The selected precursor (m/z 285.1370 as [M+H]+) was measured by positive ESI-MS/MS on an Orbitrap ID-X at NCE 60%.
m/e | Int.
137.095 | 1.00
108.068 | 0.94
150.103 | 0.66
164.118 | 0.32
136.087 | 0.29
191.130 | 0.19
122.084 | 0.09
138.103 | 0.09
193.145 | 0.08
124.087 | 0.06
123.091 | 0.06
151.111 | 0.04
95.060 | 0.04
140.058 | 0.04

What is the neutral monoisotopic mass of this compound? 284.1307
Which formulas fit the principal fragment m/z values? 191.130 C10H15N4+, 164.118 C9H14N3+, 150.103 C8H12N3+, 138.103 C7H12N3+, 137.095 C7H11N3+, 136.087 C7H10N3+, 124.087 C6H10N3+, 108.068 C6H8N2+
Give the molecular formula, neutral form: C12H20N4O2S
Structural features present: aniline nitrogen; sulfonamide; piperazine; pyrimidine
Assigned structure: CCS(=O)(=O)N1CCN(c2cc(C)nc(C)n2)CC1
